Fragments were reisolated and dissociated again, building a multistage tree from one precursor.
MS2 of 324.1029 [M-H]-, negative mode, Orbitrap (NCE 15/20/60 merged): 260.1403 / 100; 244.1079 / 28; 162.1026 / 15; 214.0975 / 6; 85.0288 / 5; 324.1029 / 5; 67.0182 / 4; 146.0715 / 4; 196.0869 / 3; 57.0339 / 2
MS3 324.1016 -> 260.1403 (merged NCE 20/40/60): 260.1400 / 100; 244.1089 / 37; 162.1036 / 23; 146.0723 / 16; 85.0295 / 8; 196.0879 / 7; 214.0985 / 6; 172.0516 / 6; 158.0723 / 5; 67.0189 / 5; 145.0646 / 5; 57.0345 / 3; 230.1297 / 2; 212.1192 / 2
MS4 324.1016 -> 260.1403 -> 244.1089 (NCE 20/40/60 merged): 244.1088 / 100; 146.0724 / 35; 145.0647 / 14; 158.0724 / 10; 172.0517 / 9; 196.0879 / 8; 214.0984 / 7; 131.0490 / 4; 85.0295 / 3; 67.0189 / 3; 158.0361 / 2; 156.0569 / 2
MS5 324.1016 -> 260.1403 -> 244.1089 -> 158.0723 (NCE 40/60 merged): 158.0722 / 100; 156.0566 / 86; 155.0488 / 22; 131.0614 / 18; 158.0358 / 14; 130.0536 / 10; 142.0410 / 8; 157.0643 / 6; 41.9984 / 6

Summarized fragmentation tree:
C14H18N3O4S- -(O2S)-> C14H18N3O2- -(CH4)-> C13H14N3O2-
1. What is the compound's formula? C14H19N3O4S
2. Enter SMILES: Cc1cc2c(cc1NC(=O)C1CCOC1)N(C)S(=O)(=O)N2C
